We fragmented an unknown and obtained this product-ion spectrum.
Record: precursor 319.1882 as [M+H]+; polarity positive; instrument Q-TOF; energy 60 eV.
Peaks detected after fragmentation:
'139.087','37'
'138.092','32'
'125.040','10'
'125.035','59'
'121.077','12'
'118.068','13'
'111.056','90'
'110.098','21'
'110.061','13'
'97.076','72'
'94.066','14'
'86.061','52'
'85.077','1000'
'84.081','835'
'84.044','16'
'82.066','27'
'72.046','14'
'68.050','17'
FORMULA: C15H22N6O2
SMILES: CCCc1noc(CCC(=O)N2CCCC(n3cncn3)C2)n1
